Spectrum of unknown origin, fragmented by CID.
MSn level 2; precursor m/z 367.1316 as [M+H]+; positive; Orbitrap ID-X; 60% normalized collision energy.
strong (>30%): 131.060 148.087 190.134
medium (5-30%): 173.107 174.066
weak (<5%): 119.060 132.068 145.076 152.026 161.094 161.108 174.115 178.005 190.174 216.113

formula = C20H19ClN4O
name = 5-CHLORO-N-[(1-PROPYL-1H-1,3-BENZODIAZOL-5-YL)METHYL]-1H-INDOLE-2-CARBOXAMIDE
smiles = CCCn1cnc2cc(CNC(=O)c3cc4cc(Cl)ccc4[nH]3)ccc21
